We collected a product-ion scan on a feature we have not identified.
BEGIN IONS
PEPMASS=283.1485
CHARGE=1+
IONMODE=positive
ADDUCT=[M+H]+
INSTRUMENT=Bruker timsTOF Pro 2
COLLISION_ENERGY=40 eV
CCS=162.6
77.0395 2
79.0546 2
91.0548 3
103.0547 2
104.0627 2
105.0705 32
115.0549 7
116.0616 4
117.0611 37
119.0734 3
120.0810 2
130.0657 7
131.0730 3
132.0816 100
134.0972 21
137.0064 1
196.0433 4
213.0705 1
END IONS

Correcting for [M+H]+, the parent compound comes out at 283.1485 - 1.0073 = 282.1412 Da.
23 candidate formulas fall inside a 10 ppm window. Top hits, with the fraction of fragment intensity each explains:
C12H16F2N6 +2.7 ppm, 84%
C14H22N2O2S +3.6 ppm, 100%
C7H19FN8OS +9.1 ppm, 98%
Of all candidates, C14H22N2O2S explains the product ions best (+3.6 ppm, RDBE 5).
Sub-formulas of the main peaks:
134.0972 C9H12N+, loss of C5H11NO2S
132.0816 C9H10N+, loss of C5H13NO2S
130.0657 C9H8N+, loss of C5H15NO2S
115.0549 C9H7+, loss of C5H16N2O2S
105.0705 C8H9+, loss of C6H14N2O2S
We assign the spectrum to N-(3-methylbutan-2-yl)-1,2,3,4-tetrahydroisoquinoline-2-sulfonamide, formula C14H22N2O2S, SMILES CC(C)C(C)NS(=O)(=O)N1CCc2ccccc2C1.
